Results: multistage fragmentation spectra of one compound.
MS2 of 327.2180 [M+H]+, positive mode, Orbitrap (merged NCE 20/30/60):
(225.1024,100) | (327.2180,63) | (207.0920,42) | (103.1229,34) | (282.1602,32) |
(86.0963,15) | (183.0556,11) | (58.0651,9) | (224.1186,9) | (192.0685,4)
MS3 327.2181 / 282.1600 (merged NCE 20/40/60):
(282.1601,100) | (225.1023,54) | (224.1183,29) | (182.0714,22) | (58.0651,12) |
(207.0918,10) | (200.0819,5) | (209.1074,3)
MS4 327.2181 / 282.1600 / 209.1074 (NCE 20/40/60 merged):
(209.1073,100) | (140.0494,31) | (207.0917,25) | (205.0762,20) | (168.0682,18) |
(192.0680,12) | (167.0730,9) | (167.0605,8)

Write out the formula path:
C19H27N4O+, minus C2H7N gives C17H20N3O+, minus C3H7NO gives C14H13N2+
Question: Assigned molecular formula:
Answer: C19H26N4O
Question: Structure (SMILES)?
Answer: CN(C)CCCNC(=O)c1ccccc1-c1n[nH]c2c1CCCC2
